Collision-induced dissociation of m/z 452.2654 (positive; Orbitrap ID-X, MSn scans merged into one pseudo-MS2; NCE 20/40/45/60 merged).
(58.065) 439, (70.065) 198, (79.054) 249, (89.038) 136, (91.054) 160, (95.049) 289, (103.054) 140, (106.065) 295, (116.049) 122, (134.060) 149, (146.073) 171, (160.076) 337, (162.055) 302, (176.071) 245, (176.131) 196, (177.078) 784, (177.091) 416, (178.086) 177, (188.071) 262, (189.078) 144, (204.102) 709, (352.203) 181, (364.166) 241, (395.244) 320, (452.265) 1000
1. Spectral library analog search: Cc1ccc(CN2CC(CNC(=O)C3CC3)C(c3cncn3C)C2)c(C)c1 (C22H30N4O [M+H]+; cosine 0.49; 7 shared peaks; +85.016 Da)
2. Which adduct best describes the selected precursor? [M+H]+
3. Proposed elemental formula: C25H33N5O3
4. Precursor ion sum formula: C25H34N5O3+
5. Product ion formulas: 395.244 C23H31N4O2+, 204.102 C12H14NO2+, 177.091 C11H13O2+, 177.078 C10H11NO2+, 162.055 C9H8NO2+, 160.076 C10H10NO+, 106.065 C7H8N+, 58.065 C3H8N+
6. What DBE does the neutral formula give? 12
7. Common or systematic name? (rac)-BAY1238097
8. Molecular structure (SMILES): CNC(=O)N1N=C(c2ccc(N3CCN(C)CC3)cc2)c2cc(OC)c(OC)cc2CC1C
